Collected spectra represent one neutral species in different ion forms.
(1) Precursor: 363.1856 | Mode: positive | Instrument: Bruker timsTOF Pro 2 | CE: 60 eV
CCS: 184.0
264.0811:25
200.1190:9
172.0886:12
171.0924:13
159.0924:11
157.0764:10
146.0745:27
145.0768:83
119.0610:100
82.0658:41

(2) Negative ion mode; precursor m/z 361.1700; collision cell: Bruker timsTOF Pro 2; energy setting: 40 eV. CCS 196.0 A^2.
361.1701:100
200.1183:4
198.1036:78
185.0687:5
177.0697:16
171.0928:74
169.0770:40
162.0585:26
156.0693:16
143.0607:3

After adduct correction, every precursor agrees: 362.1783 from 363.1856 as [M+H]+; 362.1773 from 361.1700 as [M-H]-.
Formula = C18H26N4O2S
Fragments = from the [M-H]- precursor, 198.1036 C12H12N3-, 171.0928 C11H11N2-, 169.0770 C11H9N2-, 162.0585 C6H12NO2S-, 156.0693 C10H8N2-
Smiles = O=S(=O)(N1CCCCCC1)N1CCC(c2nc3ccccc3[nH]2)CC1
Name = 2-[1-(azepane-1-sulfonyl)piperidin-4-yl]-1H-1,3-benzodiazole
